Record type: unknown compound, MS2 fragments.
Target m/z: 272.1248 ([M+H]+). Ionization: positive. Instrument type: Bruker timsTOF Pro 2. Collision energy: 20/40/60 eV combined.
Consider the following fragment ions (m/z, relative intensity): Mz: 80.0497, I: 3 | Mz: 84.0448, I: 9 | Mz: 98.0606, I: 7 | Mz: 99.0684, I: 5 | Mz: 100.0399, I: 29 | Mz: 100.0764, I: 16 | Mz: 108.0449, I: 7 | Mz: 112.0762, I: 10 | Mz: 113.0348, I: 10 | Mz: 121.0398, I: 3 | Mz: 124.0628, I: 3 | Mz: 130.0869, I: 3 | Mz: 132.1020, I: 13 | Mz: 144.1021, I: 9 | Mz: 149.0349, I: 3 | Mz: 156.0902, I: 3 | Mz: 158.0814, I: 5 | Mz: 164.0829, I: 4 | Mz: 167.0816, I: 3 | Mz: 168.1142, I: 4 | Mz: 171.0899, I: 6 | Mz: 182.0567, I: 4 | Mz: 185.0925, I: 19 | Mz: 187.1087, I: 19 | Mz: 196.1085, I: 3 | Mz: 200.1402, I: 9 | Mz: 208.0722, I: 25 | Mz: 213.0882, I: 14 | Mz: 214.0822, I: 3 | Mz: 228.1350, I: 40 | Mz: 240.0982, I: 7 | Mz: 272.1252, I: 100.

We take [M+H]+, so the intact neutral weighs 272.1248 - 1.0073 = 271.1175 Da.
A 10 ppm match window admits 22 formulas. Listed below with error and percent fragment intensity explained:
C10H23FNO2PS +1.5 ppm, 72%
C11H17N3O5 +2.6 ppm, 89%
C9H19F2N3O2S +3.4 ppm, 85%
C9H14FN7O2 -6.6 ppm, 66%
C10H18N5O2P -8.4 ppm, 60%
Consensus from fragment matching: C11H17N3O5 (+2.6 ppm error, RDBE 5).
So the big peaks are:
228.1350 C10H18N3O3+, loss of CO2
213.0882 C9H13N2O4+, loss of C2H5NO
208.0722 C9H10N3O3+, loss of C2H8O2
100.0764 C5H10NO+, loss of C6H8N2O4
100.0399 C4H6NO2+, loss of C7H12N2O3
Putative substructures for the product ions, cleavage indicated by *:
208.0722 *C1CN(C(=O)Cn2nc(C)oc2=O)CC1*
Conclusion: 3-{2-[(3R,4S)-3,4-dimethoxypyrrolidin-1-yl]-2-oxoethyl}-5-methyl-2,3-dihydro-1,3,4-oxadiazol-2-one, C11H17N3O5, COC1CN(C(=O)Cn2nc(C)oc2=O)CC1OC.
